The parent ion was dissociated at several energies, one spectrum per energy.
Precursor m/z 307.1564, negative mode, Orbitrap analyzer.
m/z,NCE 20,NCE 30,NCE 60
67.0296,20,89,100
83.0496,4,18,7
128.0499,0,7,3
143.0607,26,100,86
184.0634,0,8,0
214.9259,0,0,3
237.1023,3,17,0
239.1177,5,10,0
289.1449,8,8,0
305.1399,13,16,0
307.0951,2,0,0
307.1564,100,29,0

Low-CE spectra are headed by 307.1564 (C18H19N4O-); high-CE spectra are headed by 67.0296 (C3H3N2-).
Which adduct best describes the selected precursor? [M-H]-. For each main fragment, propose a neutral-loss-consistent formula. 239.1177 C15H15N2O-; 143.0607 C9H7N2-; 83.0496 C5H7O-; 67.0296 C3H3N2-. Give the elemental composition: C18H20N4O. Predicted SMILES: c1ccnn1CC1CC(O)C(Nc2ccnc3ccccc23)C1.
